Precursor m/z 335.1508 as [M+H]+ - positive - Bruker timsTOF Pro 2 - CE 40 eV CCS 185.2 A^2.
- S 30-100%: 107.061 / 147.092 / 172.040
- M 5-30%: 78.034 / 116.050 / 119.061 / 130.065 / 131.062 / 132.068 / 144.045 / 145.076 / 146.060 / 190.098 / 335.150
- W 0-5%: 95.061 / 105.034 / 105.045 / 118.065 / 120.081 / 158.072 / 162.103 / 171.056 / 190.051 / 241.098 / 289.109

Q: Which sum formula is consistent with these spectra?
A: C19H18N4O2
Q: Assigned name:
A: 2-phenyl-N-[1-(pyridin-2-yl)pyrrolidin-3-yl]-1,3-oxazole-4-carboxamide
Q: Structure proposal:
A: O=C(NC1CCN(c2ccccn2)C1)c1coc(-c2ccccc2)n1
